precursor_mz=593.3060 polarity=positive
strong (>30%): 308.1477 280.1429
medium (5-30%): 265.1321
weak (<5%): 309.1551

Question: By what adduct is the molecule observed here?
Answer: [2M+Na]+
Question: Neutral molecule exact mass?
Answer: 285.1590
Question: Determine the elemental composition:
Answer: C15H19N5O
Question: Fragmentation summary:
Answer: 308.1477 C15H19N5NaO+
Question: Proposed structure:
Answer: Cc1ccccc1C1CCCN1C(=O)CCc1nn[nH]n1
Question: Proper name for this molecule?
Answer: 1-[2-(2-methylphenyl)pyrrolidin-1-yl]-3-(2H-1,2,3,4-tetrazol-5-yl)propan-1-one
Question: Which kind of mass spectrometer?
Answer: Bruker timsTOF Pro 2
Question: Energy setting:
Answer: 40 eV
Question: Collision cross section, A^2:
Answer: 237.4
